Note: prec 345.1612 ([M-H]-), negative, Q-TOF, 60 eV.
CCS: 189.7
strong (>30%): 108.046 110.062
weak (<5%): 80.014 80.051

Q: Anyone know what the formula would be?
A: C22H22N2O2
Q: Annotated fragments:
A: 110.062 C6H8NO-, 108.046 C6H6NO-, 80.014 C4H2NO-
Q: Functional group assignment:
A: amide; nitrile; benzene ring
Q: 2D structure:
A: N#CC1(C(=O)NC2CCc3ccc(-c4ccccc4)cc32)CCOCC1
